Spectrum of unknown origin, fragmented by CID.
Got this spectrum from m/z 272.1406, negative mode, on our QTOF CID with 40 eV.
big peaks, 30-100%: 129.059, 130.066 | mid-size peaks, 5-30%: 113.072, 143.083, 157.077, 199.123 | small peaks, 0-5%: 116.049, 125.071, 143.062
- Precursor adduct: [M-H]-
- Which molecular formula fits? C15H19N3O2
- Which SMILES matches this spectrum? CC1OCCN(Cc2cccc3cc[nH]c23)C1C(N)=O
